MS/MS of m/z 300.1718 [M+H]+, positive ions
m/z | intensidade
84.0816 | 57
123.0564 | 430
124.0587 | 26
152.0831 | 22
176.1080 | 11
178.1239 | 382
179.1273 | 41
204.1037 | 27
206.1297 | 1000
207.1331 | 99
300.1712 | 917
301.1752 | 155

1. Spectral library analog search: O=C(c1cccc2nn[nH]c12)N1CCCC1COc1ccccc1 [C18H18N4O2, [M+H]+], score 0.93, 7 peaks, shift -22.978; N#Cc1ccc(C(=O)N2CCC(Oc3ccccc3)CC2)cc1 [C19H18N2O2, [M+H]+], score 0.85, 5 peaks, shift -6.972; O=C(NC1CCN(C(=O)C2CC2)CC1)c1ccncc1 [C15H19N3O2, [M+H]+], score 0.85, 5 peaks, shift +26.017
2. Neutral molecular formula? C17H21N3O2
3. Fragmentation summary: 206.1297 C11H16N3O+, 178.1239 C11H16NO+, 123.0564 C6H7N2O+, 84.0816 C5H10N+
4. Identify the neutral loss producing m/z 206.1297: C6H6O
5. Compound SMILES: Cc1[nH]nc(C(=O)N2CCCC2COc2ccccc2)c1C
6. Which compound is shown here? 4,5-dimethyl-3-[(2S)-2-(phenoxymethyl)pyrrolidine-1-carbonyl]-1H-pyrazole
7. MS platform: Bruker timsTOF Pro 2
8. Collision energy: 20 eV
9. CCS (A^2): 172.6
